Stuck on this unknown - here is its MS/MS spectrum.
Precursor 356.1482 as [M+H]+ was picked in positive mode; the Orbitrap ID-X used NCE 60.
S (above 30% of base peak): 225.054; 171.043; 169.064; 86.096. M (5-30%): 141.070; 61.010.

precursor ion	C20H22NO5+
formula	C20H21NO5
class	Amino acids, peptides, and analogues
groups	carboxylic acid; phenol; secondary amine; benzene ring
smiles	CC(C)CC(NCc1c(O)ccc2c1oc(=O)c1ccccc12)C(=O)O
name	N-[(3-HYDROXY-6-OXO-6H-BENZO[C]CHROMEN-4-YL)METHYL]-L-LEUCINE
